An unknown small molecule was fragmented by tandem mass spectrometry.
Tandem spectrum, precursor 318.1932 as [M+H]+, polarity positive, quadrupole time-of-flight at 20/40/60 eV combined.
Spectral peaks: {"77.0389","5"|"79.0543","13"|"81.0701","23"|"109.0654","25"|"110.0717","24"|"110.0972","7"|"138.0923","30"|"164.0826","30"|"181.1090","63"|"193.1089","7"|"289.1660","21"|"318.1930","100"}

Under [M+H]+, neutral M equals 318.1932 - 1.0073 = 317.1859 Da.
My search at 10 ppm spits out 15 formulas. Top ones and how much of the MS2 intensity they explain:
C13H24FN5O3 -1.2 ppm, 85%
C16H23N5O2 +2.4 ppm, 100%
C14H28N3O3P -2.9 ppm, 79%
C16H31NOS2 +3.8 ppm, 76%
C11H24ClN9 +5.1 ppm, 78%
C16H23N5O2 accounts for the largest share of fragment intensity and is selected (+2.4 ppm, RDBE 8).
Top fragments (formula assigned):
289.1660 C15H21N4O2+, loss of CH3N
193.1089 C9H13N4O+, loss of C7H11NO
181.1090 C8H13N4O+, loss of C8H11NO
164.0826 C8H10N3O+, loss of C8H14N2O
138.0923 C8H12NO+, loss of C8H12N4O
110.0717 C5H8N3+, loss of C11H16N2O2
109.0654 C7H9O+, loss of C9H15N5O
81.0701 C6H9+, loss of C10H15N5O2
79.0543 C6H7+, loss of C10H17N5O2
Bond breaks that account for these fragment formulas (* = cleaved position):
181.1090 *NC1CCN(c2cnn(C)c2)C1=O
164.0826 *C1CCN(c2cnn(C)c2)C1=O
138.0923 *C(=O)C1CC12CCNCC2
110.0717 *CN(*)c1cnn(C)c1
Identity: N-[1-(1-methyl-1H-pyrazol-4-yl)-2-oxopyrrolidin-3-yl]-6-azaspiro[2.5]octane-1-carboxamide, C16H23N5O2, structure Cn1cc(N2CCC(NC(=O)C3CC34CCNCC4)C2=O)cn1.
Can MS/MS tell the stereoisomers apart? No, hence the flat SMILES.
